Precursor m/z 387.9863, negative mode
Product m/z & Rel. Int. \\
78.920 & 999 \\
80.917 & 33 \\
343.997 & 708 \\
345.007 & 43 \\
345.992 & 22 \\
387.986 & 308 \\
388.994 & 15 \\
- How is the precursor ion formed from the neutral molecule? [M-H]-
- Predicted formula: C14H16BrNO5S
- Main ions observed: 343.997 C13H15BrNO3S-, 78.920 Br-
- What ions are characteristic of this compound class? 78.920 = bromide
- What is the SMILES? O=C(O)c1cc(Br)cc(S(=O)(=O)N2CCOC3(CCC3)C2)c1
- Instrument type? Bruker timsTOF Pro 2
- CE: 20/40/60 eV combined
- Collision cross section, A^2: 182.2
